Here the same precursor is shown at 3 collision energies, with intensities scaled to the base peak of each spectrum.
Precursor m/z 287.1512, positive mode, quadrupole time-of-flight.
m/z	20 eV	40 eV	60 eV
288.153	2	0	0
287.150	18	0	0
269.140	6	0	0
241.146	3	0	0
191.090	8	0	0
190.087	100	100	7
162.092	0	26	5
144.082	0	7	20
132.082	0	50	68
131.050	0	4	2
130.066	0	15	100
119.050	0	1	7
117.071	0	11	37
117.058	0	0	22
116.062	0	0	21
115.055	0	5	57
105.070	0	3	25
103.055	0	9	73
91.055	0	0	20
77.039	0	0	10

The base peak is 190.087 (C11H12NO2+) when the collision energy is low and 130.066 (C9H8N+) when it is high.
Ionized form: [M+H]+. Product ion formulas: 190.087 C11H12NO2+; 162.092 C10H12NO+; 144.082 C10H10N+; 132.082 C9H10N+; 130.066 C9H8N+; 117.071 C9H9+; 117.058 C8H7N+; 116.062 C9H8+. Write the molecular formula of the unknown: C15H18N4O2. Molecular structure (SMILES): CCn1ncnc1CN1Cc2ccccc2C(C(=O)O)C1. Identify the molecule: 2-[(1-ethyl-1H-1,2,4-triazol-5-yl)methyl]-1,2,3,4-tetrahydroisoquinoline-4-carboxylic acid.
